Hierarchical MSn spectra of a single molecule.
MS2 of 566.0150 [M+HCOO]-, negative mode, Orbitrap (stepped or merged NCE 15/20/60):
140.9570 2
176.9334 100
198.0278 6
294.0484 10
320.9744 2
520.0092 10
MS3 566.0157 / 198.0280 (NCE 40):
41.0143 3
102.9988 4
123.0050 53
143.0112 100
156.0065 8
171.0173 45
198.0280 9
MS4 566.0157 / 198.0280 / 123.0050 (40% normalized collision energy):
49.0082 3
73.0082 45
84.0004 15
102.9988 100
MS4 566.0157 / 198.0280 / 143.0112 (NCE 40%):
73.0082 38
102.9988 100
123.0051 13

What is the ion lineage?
C21H17Cl2F3N3O6S-, minus C13H14Cl2O6S gives C8H3F3N3-, minus CHN3 gives C7H2F3-
1. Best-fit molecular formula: C20H16Cl2F3N3O4S
2. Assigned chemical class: Azoles / Triazoles
3. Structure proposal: OCC1OC(Sc2ccc(Cl)c(Cl)c2)C(O)C(n2cc(-c3cc(F)c(F)c(F)c3)nn2)C1O
